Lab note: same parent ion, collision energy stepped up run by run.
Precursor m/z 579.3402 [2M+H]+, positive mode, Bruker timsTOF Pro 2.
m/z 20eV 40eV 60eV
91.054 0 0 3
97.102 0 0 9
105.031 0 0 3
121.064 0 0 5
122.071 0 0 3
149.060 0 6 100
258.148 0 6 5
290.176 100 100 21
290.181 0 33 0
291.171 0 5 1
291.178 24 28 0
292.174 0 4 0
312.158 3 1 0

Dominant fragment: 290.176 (C17H24NO3+) at low energy, 149.060 (C9H9O2+) at high energy.
Question: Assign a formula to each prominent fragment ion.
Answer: 290.176 C17H24NO3+, 149.060 C9H9O2+
Question: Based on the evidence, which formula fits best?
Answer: C17H23NO3
Question: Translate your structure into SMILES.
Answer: COC(=O)c1ccc(CNC(=O)CC2CCCCC2)cc1
Question: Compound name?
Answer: methyl 4-[(2-cyclohexylacetamido)methyl]benzoate
